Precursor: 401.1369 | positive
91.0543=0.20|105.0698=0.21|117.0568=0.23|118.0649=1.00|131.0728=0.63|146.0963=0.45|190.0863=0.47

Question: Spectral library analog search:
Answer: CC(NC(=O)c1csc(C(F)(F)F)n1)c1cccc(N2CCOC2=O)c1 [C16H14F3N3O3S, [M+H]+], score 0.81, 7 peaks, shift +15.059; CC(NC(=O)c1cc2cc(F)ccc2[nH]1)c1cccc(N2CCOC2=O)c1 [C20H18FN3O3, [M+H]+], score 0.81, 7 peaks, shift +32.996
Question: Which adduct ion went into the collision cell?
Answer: [M+NH4]+
Question: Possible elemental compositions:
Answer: C17H22Cl2F3NO (+0.1 ppm), C10H24ClF2N5O2S2 (+0.7 ppm), C20H18ClN3O3 (-1.6 ppm), C17H18FNO8 (+3.7 ppm), C12H25Cl2F2N3O2S (+4.7 ppm); 68 CHNOPSFCl formulas within 5 ppm
Question: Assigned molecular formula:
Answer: C20H18ClN3O3
Question: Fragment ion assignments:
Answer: 190.0863 C11H12NO2+; 146.0963 C10H12N+; 131.0728 C9H9N+; 118.0649 C8H8N+; 117.0568 C8H7N+; 105.0698 C8H9+; 91.0543 C7H7+
Question: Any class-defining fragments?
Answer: 91.0543 = benzyl/tropylium
Question: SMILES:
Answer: CC(NC(=O)c1cc2cc(Cl)ccc2[nH]1)c1cccc(N2CCOC2=O)c1
Question: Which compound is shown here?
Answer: 5-chloro-N-{1-[3-(2-oxo-1,3-oxazolidin-3-yl)phenyl]ethyl}-1H-indole-2-carboxamide
Question: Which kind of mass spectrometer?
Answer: Orbitrap ID-X
Question: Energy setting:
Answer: NCE 60
